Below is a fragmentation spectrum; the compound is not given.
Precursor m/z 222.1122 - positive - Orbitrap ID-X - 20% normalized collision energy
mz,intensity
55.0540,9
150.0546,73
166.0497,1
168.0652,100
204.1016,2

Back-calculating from [M+H]+, 222.1122 - 1.0073 yields a neutral mass of 221.1049 Da.
Mass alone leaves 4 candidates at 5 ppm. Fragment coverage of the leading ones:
C10H17F2NS -0.2 ppm, 60%
C12H15NO3 -1.2 ppm, 100%
C7H16ClN5O +2.6 ppm, 100%
C6H16N5O2P +3.4 ppm, 99%
Fragment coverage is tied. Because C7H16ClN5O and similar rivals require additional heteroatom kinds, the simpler C12H15NO3 is chosen (-1.2 ppm; RDBE 6).
Fragment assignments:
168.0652 C8H10NO3+, loss of C4H6
150.0546 C8H8NO2+, loss of C4H8O
55.0540 C4H7+, loss of C8H9NO3
Fragment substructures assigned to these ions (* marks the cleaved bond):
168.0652 *Oc1nc(C)cc(C)c1C(=O)O
150.0546 *c1nc(C)cc(C)c1C(=O)O
55.0540 *C1CCC1
Correct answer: Cc1cc(C)c(C(=O)O)c(OC2CCC2)n1 with formula C12H15NO3
